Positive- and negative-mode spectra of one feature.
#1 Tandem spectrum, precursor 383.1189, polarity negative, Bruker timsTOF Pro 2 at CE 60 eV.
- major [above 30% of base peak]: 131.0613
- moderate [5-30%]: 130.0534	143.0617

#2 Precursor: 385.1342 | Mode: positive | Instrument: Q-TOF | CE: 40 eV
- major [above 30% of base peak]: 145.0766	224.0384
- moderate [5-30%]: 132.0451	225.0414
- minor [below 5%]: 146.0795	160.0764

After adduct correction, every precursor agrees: 384.1262 from 383.1189 as [M-H]-; 384.1269 from 385.1342 as [M+H]+.
FORMULA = C19H20N4O3S
FRAGMENTS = from the [M+H]+ precursor, 224.0384 C10H10NO3S+; 145.0766 C9H9N2+; 132.0451 C8H6NO+
SMILES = O=C(NCCc1nc2ccccc2[nH]1)c1ccc(N2CCCS2(=O)=O)cc1
